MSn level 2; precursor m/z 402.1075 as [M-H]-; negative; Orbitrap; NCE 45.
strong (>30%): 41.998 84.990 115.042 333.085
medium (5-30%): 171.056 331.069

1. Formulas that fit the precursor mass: C20H16F3N3O3 (+1.0 ppm), C15H14FN9O4 (-1.2 ppm), C13H23ClFN3O8 (-2.5 ppm), C16H18N7O4P (-2.5 ppm), C14H27ClNO8P (-3.7 ppm); 82 CHNOPSFCl formulas within 5 ppm
2. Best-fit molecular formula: C20H16F3N3O3
3. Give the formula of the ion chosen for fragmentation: C20H15F3N3O3-
4. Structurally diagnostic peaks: 41.998 = cyanate
5. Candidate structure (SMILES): O=C1NCCN(C(=O)c2ccc3cc[nH]c3c2)C1c1ccc(OC(F)(F)F)cc1
